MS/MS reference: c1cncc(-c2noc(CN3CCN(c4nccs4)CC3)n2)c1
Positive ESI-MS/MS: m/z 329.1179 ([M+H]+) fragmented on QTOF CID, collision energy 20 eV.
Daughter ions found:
moz <- c(329.1181, 184.0726, 182.0754, 127.0332, 82.0655)
intensity <- c(37, 6, 100, 5, 4)
